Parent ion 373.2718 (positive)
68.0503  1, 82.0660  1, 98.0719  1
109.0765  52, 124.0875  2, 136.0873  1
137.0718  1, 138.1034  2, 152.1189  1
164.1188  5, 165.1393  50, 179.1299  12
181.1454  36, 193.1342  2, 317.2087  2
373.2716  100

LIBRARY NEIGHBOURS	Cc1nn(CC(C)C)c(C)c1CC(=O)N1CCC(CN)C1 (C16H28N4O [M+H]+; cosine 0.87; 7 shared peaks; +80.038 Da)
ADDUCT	[M+H]+
CANDIDATE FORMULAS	C22H35F3O (+1.4 ppm), C20H32N6O (+2.1 ppm), C17H36N6OS (-7.0 ppm), C22H41ClS (+7.5 ppm), C12H33FN8O4 (+9.8 ppm); 19 CHNOPSFCl formulas within 10 ppm
FORMULA	C20H32N6O
SMILES	CCc1nc(C2CCN(C(=O)Cc3c(C)nn(CC(C)C)c3C)CC2)n[nH]1
INSTRUMENT	Bruker timsTOF Pro 2
COLLISION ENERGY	stepped 20/40/60 eV
CCS	205.4
